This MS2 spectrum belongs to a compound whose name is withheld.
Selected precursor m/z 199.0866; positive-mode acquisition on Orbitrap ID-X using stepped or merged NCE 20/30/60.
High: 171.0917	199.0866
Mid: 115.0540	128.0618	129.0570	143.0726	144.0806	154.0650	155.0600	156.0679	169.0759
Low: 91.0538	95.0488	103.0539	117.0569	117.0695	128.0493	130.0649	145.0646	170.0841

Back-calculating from [M+H-H2O]+, 199.0866 + 17.0033 yields a neutral mass of 216.0899 Da.
Candidates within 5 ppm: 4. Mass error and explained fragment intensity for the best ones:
C12H12N2O2 0.0 ppm, 99%
Most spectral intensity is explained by C12H12N2O2; it sits at 0.0 ppm with RDBE 8.
Fragment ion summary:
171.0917 C11H11N2+, loss of carbon monoxide (CO)
156.0679 C10H8N2+, loss of C2H3O
155.0600 C10H7N2+, loss of C2H4O
144.0806 C10H10N+, loss of C2HNO
143.0726 C10H9N+, loss of C2H2NO
The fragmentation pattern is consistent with n1(C)nc(C2CC2C(=O)O)c2ccccc21, formula C12H12N2O2.
